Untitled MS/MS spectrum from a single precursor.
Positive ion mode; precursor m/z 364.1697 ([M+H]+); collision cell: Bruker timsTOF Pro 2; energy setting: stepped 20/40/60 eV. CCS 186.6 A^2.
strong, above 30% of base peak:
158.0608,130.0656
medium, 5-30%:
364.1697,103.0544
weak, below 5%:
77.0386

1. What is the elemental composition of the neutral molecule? C18H25N3O3S
2. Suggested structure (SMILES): CCN(C1CCN(C(=O)c2cccc3c2ccn3C)CC1)S(C)(=O)=O
3. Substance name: N-ethyl-N-[1-(1-methyl-1H-indole-4-carbonyl)piperidin-4-yl]methanesulfonamide
